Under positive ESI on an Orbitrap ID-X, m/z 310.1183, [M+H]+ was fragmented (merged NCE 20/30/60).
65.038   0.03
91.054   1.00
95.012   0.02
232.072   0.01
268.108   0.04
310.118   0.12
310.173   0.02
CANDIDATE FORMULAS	C17H15N3O3 (-1.0 ppm), C13H19F3NO2P (+1.5 ppm), C9H17ClFN7O2 (-2.0 ppm), C10H21ClN5O2P (-3.6 ppm), C17H18ClF2N (+4.7 ppm); 21 CHNOPSFCl formulas within 5 ppm
FORMULA	C17H15N3O3
FRAGMENTS	268.108 C15H14N3O2+, 91.054 C7H7+
SMILES	c1cccc(CN2CC(c3noc(-c4ccco4)n3)CC2=O)c1
